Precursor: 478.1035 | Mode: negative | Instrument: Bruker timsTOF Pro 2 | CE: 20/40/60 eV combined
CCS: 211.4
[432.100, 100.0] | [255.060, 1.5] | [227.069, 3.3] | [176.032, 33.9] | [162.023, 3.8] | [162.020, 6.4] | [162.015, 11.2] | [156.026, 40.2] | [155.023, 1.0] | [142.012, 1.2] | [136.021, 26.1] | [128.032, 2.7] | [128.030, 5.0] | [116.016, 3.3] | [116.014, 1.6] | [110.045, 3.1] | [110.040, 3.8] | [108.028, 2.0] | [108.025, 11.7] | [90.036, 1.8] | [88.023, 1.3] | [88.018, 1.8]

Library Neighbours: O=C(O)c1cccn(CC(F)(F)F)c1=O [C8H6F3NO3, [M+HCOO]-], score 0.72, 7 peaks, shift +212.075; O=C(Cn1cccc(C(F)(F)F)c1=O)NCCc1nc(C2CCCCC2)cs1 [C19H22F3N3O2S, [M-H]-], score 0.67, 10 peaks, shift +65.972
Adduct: [M+HCOO]-
Formula: C21H18F3N3O2S
Fragments: 432.100 C21H17F3N3O2S-, 156.026 C7H4F2NO-, 136.021 C7H3FNO-
Rdbe: 13
Smiles: O=C(Cn1cccc(C(F)(F)F)c1=O)NC1CCCc2nc(-c3ccccc3)sc21
